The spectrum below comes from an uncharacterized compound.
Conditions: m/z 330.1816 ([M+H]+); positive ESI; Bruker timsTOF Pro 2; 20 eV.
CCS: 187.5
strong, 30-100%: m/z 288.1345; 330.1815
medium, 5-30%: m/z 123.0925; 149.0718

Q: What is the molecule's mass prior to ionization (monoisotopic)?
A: 329.1739
Q: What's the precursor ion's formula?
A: C18H24N3O3+
Q: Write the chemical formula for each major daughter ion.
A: 288.1345 C15H18N3O3+, 149.0718 C8H9N2O+, 123.0925 C7H11N2+
Q: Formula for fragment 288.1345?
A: C15H18N3O3+
Q: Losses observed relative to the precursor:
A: C3H6 (propene) to 288.1345
Q: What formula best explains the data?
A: C18H23N3O3
Q: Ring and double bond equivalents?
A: 9
Q: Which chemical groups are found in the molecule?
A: amide, methoxy, benzene ring, pyrazole
Q: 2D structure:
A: COc1ccc(NC(=O)c2cnn3c2CCCC3)cc1OC(C)C
Q: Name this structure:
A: N-[4-methoxy-3-(propan-2-yloxy)phenyl]-4H,5H,6H,7H-pyrazolo[1,5-a]pyridine-3-carboxamide
